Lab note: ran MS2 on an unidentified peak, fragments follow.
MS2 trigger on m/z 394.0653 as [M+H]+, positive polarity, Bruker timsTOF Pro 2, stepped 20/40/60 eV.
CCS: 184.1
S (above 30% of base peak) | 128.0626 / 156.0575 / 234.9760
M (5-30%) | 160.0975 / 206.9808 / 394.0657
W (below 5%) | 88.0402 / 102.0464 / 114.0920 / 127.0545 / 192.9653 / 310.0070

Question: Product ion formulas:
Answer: 234.9760 C11H8BrO+, 206.9808 C10H8Br+, 192.9653 C9H6Br+, 160.0975 C7H14NO3+, 156.0575 C11H8O+, 128.0626 C10H8+, 114.0920 C6H12NO+, 88.0402 C3H6NO2+
Question: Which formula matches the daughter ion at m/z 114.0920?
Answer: C6H12NO+
Question: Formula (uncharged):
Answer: C18H20BrNO4
Question: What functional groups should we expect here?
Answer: carboxylic acid; amide; benzene ring; aryl bromide
Question: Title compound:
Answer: 2-(1-{5-bromo-1H,1aH,6H,6aH-cyclopropa[a]inden-1-yl}-N-(oxan-4-yl)formamido)acetic acid
Question: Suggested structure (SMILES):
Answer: O=C(O)CN(C(=O)C1C2Cc3c(Br)cccc3C21)C1CCOCC1
